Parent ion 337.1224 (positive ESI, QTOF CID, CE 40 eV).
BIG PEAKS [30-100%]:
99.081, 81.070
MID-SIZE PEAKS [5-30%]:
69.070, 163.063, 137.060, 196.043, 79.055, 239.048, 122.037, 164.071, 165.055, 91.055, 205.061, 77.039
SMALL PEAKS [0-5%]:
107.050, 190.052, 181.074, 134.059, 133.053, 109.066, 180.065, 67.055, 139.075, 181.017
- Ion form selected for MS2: [M+H]+
- Neutral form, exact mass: 336.1144
- The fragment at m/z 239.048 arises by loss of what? C6H10O
- Telltale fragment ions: 77.039 = phenyl
- Assigned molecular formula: C16H20N2O4S
- Propose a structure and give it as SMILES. COc1cc(OC)cc(-c2nnc(SCC3CCOCC3)o2)c1
